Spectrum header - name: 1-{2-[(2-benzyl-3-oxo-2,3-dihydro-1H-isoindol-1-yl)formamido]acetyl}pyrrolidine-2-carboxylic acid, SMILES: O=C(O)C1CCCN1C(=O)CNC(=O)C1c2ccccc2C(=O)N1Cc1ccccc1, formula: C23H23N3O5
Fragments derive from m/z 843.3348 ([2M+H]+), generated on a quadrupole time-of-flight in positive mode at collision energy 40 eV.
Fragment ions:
mz,intensity,formula
422.172,100,C23H24N3O5+
307.107,15,C18H15N2O3+
279.113,3,C17H15N2O2+
222.092,11,C15H12NO+
206.121,4,
173.091,4,C7H13N2O3+
116.071,80,C5H10NO2+
